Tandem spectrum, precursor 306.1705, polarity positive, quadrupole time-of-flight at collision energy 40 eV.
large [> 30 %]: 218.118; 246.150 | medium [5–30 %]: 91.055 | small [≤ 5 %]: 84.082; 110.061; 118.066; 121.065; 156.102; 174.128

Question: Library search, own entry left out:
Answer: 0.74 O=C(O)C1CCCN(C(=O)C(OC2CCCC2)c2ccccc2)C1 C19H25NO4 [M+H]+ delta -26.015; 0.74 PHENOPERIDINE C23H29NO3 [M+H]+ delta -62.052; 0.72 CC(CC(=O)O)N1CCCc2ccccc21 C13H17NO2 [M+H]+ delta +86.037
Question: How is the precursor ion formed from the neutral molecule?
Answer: [M+H]+
Question: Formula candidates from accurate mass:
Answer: C10H23N7O2S (-0.6 ppm), C17H23NO4 (+1.7 ppm), C15H25F2NOS (+2.4 ppm), C10H20FN7O3 (+6.7 ppm); 18 CHNOPSFCl formulas within 10 ppm
Question: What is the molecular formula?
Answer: C17H23NO4
Question: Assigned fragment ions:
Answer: 246.150 C15H20NO2+, 218.118 C13H16NO2+, 91.055 C7H7+
Question: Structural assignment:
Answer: COC(C(=O)N1CCCC(C(=O)OCC)C1)c1ccccc1
